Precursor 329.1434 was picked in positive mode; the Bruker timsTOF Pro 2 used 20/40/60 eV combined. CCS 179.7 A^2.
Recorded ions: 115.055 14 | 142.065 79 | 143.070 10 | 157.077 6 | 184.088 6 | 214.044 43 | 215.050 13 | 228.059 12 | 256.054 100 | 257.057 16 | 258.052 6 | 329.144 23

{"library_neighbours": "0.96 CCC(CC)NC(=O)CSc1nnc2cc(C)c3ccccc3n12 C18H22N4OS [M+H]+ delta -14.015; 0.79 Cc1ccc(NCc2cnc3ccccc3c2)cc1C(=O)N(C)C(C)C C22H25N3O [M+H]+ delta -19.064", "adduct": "[M+H]+", "neutral_mass": "328.1358", "formula": "C17H20N4OS", "fragments": "256.054 C13H10N3OS+; 228.059 C12H10N3S+; 214.044 C11H8N3S+; 184.088 C11H10N3+", "smiles": "CCC(C)NC(=O)CSc1nnc2cc(C)c3ccccc3n12"}
